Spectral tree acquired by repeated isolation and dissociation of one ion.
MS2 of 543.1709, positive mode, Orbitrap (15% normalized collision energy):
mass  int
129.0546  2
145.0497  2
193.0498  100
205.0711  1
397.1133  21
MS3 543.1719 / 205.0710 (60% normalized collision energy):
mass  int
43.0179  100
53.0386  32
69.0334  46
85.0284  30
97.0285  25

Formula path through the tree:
C24H31O14+, minus C16H18O8 gives C8H13O6+
1. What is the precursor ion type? [M+H]+
2. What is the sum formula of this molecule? C24H30O14
3. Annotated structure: COc1cc2ccc(=O)oc2cc1OC1OC(COC2OC(C)C(O)C(O)C2O)C(O)C(OC(C)=O)C1O
